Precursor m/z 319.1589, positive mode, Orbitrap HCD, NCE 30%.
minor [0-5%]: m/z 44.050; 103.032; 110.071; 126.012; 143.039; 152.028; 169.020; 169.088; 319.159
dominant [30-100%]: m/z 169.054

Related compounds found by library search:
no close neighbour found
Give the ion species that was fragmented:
[M+H]+
Candidate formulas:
C16H28ClO2P (+0.2 ppm), C8H24ClFN8S (-0.3 ppm), C16H22N4OS (+0.6 ppm), C13H23FN4O2S (-3.0 ppm), C10H25Cl2FN6 (+4.5 ppm); 17 CHNOPSFCl formulas within 5 ppm
Provide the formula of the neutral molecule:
C16H22N4OS
MS2 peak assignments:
169.054 C6H9N4S+
What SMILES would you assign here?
Cc1ccc(C(C)C)c(OCCSc2nc(N)cc(N)n2)c1
Proposed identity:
6-amino-2-{[2-(2-isopropyl-5-methylphenoxy)ethyl]sulfanyl}-4-pyrimidinylamine
